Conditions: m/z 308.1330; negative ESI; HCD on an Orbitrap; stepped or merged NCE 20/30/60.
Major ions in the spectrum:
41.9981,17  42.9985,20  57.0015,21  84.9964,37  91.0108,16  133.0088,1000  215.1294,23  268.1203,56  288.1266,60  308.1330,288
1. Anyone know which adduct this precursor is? [M-H]-
2. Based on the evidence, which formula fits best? C14H17F2N5O
3. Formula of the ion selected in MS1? C14H16F2N5O-
4. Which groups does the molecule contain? pyridine, pyrrolidine
5. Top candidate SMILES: Cc1cc(CNc2nnc(C(F)F)o2)cc(N2CCCC2)n1
